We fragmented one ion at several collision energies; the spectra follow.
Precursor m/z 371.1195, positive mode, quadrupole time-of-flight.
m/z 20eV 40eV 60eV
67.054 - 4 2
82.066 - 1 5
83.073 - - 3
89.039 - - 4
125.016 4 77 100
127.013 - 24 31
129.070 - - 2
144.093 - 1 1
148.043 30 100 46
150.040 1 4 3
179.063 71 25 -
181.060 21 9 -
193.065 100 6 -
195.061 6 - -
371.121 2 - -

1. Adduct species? [M+H]+
2. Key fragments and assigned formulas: 179.063 C11H12Cl+, 148.043 C5H10NO2S+
3. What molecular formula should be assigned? C17H23ClN2O3S
4. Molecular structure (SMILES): O=C(CN1CCS(=O)(=O)CC1)NC1(c2cccc(Cl)c2)CCCC1
